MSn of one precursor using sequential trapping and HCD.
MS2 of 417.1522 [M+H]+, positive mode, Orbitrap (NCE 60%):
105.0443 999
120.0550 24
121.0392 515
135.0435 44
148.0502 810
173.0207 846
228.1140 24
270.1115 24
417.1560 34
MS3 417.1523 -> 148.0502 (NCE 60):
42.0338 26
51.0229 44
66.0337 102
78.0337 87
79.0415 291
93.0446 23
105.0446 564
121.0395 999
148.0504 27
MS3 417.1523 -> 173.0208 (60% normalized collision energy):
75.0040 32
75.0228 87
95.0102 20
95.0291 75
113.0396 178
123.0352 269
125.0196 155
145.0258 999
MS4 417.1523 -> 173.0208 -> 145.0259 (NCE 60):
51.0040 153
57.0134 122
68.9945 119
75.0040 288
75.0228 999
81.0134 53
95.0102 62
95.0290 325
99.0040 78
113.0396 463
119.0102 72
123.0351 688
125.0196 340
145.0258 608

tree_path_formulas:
C21H20F3N4O2+ -(C14H14F3NO)-> C7H6N3O+
C21H20F3N4O2+ -(C13H16N4O)-> C8H4F3O+ -(CO)-> C7H4F3+
Proposed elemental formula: C21H19F3N4O2. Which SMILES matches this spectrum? O=C(NC1(c2nc(-c3ccncc3)no2)CCCCC1)c1ccc(C(F)(F)F)cc1. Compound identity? N-{1-[3-(pyridin-4-yl)-1,2,4-oxadiazol-5-yl]cyclohexyl}-4-(trifluoromethyl)benzamide.
